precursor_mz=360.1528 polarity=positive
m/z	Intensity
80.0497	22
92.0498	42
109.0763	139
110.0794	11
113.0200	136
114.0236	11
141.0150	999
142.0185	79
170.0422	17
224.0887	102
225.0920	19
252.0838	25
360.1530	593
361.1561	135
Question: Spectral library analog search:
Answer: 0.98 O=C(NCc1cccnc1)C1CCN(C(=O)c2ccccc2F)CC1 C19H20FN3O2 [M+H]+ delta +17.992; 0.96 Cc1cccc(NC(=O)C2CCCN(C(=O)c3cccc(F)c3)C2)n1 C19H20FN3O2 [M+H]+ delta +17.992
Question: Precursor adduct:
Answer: [M+H]+
Question: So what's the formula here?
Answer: C19H19F2N3O2
Question: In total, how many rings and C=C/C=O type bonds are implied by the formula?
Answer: 11
Question: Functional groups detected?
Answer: amide; benzene ring; pyridine; piperidine; aryl fluoride
Question: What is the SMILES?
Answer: O=C(NCc1cccnc1)C1CCN(C(=O)c2ccc(F)cc2F)CC1
Question: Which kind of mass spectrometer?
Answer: Bruker timsTOF Pro 2
Question: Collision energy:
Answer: 20/40/60 eV combined
Question: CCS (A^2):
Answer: 176.4
